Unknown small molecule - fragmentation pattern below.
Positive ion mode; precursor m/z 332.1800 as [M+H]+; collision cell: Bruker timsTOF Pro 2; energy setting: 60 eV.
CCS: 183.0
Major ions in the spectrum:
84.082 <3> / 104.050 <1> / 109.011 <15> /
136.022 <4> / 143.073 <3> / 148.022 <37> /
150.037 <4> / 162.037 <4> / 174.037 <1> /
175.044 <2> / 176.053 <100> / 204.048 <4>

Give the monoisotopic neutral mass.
331.1718
Composition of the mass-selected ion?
C18H26N3OS+
Annotate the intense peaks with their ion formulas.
176.053 C10H10NS+; 150.037 C8H8NS+; 148.022 C8H6NS+
How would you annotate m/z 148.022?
C8H6NS+
Which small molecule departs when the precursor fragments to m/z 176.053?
C8H16N2O
Characteristic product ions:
84.082 = tetrahydropyridinium (piperidine type)
Molecular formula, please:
C18H25N3OS
Double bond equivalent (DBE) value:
8
Can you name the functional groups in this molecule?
amide; tertiary amine; benzene ring; piperidine; thiazole
Which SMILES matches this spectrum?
CN(C)C1CCN(C(=O)CCCc2nc3ccccc3s2)CC1
